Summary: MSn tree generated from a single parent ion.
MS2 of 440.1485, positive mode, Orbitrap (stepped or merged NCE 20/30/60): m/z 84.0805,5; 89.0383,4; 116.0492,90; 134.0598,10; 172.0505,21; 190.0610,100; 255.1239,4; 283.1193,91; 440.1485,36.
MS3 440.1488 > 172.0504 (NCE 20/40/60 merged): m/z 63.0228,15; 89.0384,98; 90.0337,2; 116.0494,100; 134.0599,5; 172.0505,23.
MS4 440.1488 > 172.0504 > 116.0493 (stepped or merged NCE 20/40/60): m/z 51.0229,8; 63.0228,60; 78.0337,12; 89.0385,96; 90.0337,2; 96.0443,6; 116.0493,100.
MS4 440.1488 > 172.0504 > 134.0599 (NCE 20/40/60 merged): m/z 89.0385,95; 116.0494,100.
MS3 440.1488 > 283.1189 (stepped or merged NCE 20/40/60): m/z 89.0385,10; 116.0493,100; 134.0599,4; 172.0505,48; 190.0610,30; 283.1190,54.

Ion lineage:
C22H23ClN5O3+ -(C13H17ClN2O2)-> C9H6N3O+ -(CN2O)-> C8H6N+
C22H23ClN5O3+ -(C7H8ClNO)-> C15H15N4O2+
What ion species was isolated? [M+H]+. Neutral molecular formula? C22H22ClN5O3. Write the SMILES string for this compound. COc1ccc(Cl)cc1NC(=O)C1CCCN(C(=O)c2cc(-c3ccccn3)n[nH]2)C1. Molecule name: N-(5-CHLORO-2-METHOXYPHENYL)-1-[5-(PYRIDIN-2-YL)-1H-PYRAZOLE-3-CARBONYL]PIPERIDINE-3-CARBOXAMIDE.
